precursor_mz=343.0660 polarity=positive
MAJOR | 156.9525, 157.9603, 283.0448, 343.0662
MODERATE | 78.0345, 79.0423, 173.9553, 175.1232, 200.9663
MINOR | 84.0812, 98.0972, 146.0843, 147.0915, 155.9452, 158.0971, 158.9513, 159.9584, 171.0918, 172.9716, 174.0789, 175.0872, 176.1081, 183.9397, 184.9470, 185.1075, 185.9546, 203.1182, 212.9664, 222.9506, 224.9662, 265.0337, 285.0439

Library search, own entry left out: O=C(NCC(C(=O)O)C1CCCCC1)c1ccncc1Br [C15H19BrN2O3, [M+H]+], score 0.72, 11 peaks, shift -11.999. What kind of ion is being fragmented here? [M+H]+. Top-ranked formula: C14H19BrN2O3. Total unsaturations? 6. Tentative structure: CCC(CC)C(NC(=O)c1ccncc1Br)C(=O)OC. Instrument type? Bruker timsTOF Pro 2. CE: stepped 20/40/60 eV. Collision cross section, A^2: 177.8.
